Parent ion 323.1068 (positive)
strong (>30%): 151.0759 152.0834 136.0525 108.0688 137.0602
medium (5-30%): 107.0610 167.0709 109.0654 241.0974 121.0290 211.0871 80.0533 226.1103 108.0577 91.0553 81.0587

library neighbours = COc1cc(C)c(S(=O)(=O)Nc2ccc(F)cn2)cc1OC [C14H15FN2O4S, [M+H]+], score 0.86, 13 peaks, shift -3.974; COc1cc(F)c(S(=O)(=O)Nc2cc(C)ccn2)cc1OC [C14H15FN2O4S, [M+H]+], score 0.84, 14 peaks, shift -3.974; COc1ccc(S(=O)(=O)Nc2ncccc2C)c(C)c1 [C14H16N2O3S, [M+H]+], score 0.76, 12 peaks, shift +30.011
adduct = [M+H]+
formula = C15H18N2O4S
smiles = COc1cc(C)c(S(=O)(=O)Nc2ccc(C)cn2)cc1OC
instrument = Bruker timsTOF Pro 2
collision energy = 40 eV
ccs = 177.3
